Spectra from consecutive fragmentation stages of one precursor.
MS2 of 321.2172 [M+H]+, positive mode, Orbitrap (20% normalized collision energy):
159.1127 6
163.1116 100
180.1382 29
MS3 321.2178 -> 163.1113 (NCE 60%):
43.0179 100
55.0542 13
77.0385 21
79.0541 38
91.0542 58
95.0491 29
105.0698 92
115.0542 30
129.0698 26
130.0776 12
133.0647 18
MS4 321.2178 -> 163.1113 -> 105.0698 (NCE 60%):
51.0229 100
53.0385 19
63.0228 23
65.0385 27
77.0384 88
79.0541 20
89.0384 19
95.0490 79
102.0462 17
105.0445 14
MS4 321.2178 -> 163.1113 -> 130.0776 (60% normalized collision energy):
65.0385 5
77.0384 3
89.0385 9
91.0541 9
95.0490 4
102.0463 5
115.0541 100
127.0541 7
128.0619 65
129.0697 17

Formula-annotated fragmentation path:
C18H29N2O3+ -(C7H14N2O2)-> C11H15O+ -(C3H6O)-> C8H9+
C18H29N2O3+ -(C7H14N2O2)-> C11H15O+ -(CH5O)-> C10H10+
formula: C18H28N2O3
smiles: C1CC(O)CCC1NC(=O)NC1CC(C)(C)Cc2oc(C)cc21
